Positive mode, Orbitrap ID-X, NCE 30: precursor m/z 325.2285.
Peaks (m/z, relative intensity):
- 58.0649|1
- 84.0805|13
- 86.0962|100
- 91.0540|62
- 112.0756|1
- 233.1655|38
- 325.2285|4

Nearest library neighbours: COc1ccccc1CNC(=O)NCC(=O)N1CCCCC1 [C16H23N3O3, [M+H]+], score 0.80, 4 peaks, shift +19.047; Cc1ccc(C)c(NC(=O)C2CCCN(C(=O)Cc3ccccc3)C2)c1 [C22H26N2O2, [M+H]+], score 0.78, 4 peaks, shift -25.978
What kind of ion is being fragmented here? [M]+
From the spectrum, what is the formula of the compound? C21H29N2O+
What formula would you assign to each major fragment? 233.1655 C14H21N2O+, 91.0540 C7H7+, 86.0962 C5H12N+, 84.0805 C5H10N+
Which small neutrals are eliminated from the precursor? C7H8 (toluene) to 233.1655
Are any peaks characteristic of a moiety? 91.0540 = benzyl/tropylium
Best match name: Denatonium
Suggested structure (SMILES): CC[N+](CC)(CC(=O)Nc1c(C)cccc1C)Cc1ccccc1
